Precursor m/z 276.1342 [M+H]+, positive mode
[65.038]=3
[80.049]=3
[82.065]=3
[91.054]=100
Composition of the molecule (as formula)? C14H17N3O3
Substructure-indicative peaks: 91.054 = benzyl/tropylium
Rings/DBs: 8
Elucidated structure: NC(=O)C1CCC2CN1C(=O)N2OCc1ccccc1
Instrument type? Orbitrap ID-X
CE: NCE 60%
